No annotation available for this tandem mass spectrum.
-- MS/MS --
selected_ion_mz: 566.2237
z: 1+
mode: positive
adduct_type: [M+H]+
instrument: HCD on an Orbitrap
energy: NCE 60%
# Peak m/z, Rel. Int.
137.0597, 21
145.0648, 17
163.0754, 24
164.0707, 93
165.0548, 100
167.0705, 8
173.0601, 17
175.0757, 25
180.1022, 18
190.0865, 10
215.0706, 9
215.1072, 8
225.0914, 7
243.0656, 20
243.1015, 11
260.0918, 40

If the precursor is [M+H]+, then M = 566.2237 - 1.0073 = 565.2164 Da.
235 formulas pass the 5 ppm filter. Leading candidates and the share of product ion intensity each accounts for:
C23H32ClN9O6 0.0 ppm, 100%
C22H32N9O7P +0.3 ppm, 100%
C28H39NO7S2 -0.7 ppm, 100%
C23H31F4N5O7 +0.8 ppm, 100%
C27H35NO12 +0.9 ppm, 100%
Rather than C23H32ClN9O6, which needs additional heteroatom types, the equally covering C27H35NO12 is selected (+0.9 ppm, RDBE 11).
MS2 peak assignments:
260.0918 C14H14NO4+, loss of C13H22O8
243.0656 C14H11O4+, loss of C13H25NO8
180.1022 C10H14NO2+, loss of C17H22O10
175.0757 C11H11O2+, loss of C16H25NO10
165.0548 C9H9O3+, loss of C18H27NO9
164.0707 C9H10NO2+, loss of C18H26O10
163.0754 C10H11O2+, loss of C17H25NO10
145.0648 C10H9O+, loss of C17H27NO11
137.0597 C8H9O2+, loss of C19H27NO10
Interpreted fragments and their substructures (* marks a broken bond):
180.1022 *CC1c2cc(O)c(O)cc2CCN1*
165.0548 *C1OC=C(C(=O)OC)C(*)C1C=C
164.0707 *C1c2cc(O)c(O)cc2CCN1*
137.0597 *CCc1cc(O)c(O)cc1*
These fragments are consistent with Ipecoside, C27H35NO12 (C=CC1C(OC2OC(CO)C(O)C(O)C2O)OC=C(C(=O)OC)C1CC1c2cc(O)c(O)cc2CCN1C(C)=O).
What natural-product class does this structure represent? Alkaloids / Tyrosine alkaloids
Anyone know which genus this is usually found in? Carapichea
